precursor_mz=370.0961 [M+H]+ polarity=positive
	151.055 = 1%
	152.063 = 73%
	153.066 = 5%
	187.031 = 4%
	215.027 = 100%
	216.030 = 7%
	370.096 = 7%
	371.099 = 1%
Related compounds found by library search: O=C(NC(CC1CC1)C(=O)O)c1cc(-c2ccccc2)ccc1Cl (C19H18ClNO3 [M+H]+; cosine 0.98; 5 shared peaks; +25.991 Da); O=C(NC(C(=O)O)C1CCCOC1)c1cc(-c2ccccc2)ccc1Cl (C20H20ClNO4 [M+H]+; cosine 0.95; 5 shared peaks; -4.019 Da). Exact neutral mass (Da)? 369.0880. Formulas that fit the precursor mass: C15H17FN3O5P (-0.4 ppm), C19H16ClN3O3 (+2.2 ppm), C12H19NO12 (-5.2 ppm); 130 CHNOPSFCl formulas within 10 ppm. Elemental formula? C19H16ClN3O3. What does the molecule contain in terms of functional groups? amide, benzene ring, morpholine, aryl chloride. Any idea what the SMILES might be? O=C(c1cc(-c2ccccc2)ccc1Cl)N1CCOC(c2ncon2)C1. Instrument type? Bruker timsTOF Pro 2. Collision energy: 20/40/60 eV combined. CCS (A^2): 182.8.
